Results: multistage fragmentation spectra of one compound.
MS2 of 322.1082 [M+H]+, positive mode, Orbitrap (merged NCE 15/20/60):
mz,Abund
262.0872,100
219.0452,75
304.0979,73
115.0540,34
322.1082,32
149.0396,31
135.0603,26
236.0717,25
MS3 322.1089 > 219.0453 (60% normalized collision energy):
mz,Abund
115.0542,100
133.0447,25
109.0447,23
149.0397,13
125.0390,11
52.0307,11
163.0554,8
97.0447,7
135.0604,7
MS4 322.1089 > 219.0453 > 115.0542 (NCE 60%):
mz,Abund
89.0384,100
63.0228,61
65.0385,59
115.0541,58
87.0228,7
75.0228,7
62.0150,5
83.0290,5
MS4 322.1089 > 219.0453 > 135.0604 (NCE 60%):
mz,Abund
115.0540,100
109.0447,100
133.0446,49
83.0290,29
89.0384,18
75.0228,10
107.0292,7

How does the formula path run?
C16H17FNO5+ -(C4H9NO2)-> C12H8FO3+
1. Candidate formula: C16H16FNO5
2. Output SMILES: CC(CC(=O)O)NC(=O)c1ccc(COc2ccc(F)cc2)o1
3. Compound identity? 3-({5-[(4-fluorophenoxy)methyl]furan-2-yl}formamido)butanoic acid
